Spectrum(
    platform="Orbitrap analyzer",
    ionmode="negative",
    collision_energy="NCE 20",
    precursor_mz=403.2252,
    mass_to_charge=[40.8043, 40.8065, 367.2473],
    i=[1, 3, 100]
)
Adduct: [M+Cl]-
Candidate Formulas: C21H36O5 (-1.3 ppm), C17H32F4N4 (-1.4 ppm), C22H37FOS (+2.4 ppm), C22H40S2 (-3.7 ppm), C22H32N4O (-4.9 ppm); 13 CHNOPSFCl formulas within 5 ppm
Formula: C21H36O5
Class: Fatty Acyls / Eicosanoids
Smiles: CCCCCC(C)(O)C=CC1C(O)CC(O)C1CC=CCCCC(=O)O
Name: Carboprost
